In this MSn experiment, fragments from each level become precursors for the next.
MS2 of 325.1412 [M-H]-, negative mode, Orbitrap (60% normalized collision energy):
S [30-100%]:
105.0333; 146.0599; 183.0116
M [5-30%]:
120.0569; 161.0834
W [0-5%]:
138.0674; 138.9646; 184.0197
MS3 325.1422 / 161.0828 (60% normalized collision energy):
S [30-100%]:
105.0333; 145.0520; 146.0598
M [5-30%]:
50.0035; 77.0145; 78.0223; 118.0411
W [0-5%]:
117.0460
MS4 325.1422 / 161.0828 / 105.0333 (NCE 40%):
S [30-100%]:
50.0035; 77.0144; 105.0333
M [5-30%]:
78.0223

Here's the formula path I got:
C16H17N6O2-, minus C8H8N2O2 gives C8H9N4-
Write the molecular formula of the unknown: C16H18N6O2
Molecular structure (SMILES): COc1ncccc1CNC(=O)Nc1cnc2c(c1)c(C)nn2C
